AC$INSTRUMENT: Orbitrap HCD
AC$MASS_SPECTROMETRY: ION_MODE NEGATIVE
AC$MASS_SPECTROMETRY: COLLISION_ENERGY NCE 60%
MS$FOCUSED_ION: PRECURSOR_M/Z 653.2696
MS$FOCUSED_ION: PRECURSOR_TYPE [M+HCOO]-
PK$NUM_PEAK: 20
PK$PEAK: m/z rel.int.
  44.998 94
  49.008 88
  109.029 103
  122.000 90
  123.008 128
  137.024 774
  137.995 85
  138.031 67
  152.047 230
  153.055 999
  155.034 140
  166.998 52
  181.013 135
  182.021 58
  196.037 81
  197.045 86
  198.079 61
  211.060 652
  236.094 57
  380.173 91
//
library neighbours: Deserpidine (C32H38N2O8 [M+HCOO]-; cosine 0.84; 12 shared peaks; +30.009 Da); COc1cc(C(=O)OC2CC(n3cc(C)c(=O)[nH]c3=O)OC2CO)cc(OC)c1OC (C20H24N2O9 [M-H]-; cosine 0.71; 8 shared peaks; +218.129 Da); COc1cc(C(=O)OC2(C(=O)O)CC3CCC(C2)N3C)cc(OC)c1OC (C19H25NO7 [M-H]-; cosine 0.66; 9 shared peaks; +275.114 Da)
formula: C33H40N2O9
fragments: 211.060 C10H11O5-, 153.055 C8H9O3-, 152.047 C8H8O3-
smiles: COC(=O)C1C2CC3c4[nH]c5cc(OC)ccc5c4CCN3CC2CC(OC(=O)c2cc(OC)c(OC)c(OC)c2)C1OC
name: reserpine
main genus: Rauvolfia
